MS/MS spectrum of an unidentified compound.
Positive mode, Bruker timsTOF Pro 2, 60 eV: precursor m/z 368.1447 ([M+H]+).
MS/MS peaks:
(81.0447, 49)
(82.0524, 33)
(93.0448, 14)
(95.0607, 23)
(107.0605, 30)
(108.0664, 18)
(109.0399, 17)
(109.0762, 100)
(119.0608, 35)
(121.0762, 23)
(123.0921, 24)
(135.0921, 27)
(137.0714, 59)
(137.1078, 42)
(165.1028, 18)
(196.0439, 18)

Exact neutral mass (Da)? 367.1368. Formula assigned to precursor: C15H17F3N7O+. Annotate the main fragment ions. 137.0714 C7H9N2O+; 109.0762 C6H9N2+; 81.0447 C4H5N2+. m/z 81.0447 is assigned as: C4H5N2+. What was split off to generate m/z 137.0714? C8H8F3N5. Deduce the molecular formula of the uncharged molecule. C15H16F3N7O. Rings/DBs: 10. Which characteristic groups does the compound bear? imidazole; trifluoromethyl. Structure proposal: CCn1ccnc1C1OCCC1Nc1ccc2nnc(C(F)(F)F)n2n1.
